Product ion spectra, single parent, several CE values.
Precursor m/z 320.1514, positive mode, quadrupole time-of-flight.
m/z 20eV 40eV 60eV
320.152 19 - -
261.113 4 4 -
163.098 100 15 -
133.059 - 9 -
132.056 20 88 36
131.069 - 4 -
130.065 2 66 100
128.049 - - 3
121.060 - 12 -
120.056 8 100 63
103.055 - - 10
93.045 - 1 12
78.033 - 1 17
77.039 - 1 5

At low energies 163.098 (C8H11N4+) dominates the spectrum; 130.065 (C9H8N+) does so at high energies.
The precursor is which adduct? [M+H]+. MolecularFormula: C18H17N5O. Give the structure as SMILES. CN(Cc1nnc2ccccn12)C(=O)Cc1c[nH]c2ccccc12.
